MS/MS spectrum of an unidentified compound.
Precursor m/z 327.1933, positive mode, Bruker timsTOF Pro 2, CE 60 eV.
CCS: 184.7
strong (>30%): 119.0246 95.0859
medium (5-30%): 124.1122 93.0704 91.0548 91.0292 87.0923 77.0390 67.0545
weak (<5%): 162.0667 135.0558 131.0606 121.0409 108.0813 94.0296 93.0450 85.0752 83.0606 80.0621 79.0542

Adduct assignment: [M+H]+
What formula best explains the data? C17H22N6O
2D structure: c1c(C(=O)N2CCN(C3CC4CCC3C4)CC2)ccc2nnnn12
